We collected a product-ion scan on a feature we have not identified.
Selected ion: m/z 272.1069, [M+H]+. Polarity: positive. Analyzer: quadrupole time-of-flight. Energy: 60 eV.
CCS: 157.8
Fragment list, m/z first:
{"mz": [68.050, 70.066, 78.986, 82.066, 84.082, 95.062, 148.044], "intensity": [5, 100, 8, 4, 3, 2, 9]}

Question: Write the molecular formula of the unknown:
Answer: C11H17N3O3S
Question: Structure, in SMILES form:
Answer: CC1CC1c1nc(C2CCCN2S(C)(=O)=O)no1
Question: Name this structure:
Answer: 3-(1-methanesulfonylpyrrolidin-2-yl)-5-(2-methylcyclopropyl)-1,2,4-oxadiazole
